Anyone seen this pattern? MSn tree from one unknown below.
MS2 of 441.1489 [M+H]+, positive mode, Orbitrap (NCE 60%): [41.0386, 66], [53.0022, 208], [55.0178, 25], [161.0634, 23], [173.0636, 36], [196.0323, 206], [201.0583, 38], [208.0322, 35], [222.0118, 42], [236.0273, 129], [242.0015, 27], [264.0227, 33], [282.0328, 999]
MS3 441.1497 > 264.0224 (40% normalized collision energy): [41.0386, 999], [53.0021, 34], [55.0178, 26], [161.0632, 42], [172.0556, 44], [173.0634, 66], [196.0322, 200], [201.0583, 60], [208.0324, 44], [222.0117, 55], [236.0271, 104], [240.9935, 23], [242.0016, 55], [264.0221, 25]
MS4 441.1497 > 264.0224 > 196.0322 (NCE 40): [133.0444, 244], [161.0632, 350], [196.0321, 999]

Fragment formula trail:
C23H23ClFN4O2+ -(C10H15N3)-> C13H8ClFNO2+ -(C3O2)-> C10H8ClFN+
Question: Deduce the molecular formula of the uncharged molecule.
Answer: C23H22ClFN4O2
Question: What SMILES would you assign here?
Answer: Cc1ccncc1N1CCN(C(=O)c2cn(C3CC3)c3cc(Cl)c(F)cc3c2=O)CC1
